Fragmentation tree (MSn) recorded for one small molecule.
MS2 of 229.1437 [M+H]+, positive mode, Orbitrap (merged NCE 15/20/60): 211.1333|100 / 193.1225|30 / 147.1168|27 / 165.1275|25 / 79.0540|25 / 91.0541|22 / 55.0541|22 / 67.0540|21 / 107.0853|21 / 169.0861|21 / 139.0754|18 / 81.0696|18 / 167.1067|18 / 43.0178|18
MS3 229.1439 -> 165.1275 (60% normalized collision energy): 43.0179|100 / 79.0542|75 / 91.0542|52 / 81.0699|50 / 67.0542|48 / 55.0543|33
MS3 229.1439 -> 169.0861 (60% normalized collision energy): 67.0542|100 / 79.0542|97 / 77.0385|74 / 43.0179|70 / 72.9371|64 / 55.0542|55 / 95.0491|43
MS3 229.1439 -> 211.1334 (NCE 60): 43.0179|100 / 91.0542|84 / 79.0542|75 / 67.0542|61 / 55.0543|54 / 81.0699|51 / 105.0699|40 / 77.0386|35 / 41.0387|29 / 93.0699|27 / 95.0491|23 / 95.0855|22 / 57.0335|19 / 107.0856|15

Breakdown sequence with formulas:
C12H21O4+ -(CH4O3)-> C11H17O+
C12H21O4+ -(C3H8O)-> C9H13O3+
C12H21O4+ -(H2O)-> C12H19O3+
{"formula": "C12H20O4", "smiles": "CC1=C(CCCCC(O)C(C)O)COC1=O"}
